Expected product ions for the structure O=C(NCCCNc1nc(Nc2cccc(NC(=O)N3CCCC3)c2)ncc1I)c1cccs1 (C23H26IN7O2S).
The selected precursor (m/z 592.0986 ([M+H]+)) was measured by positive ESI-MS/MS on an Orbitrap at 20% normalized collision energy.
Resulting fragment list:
LARGE:
325.177; 395.129; 521.025; 592.099
MEDIUM:
72.080; 98.060; 254.104; 312.171
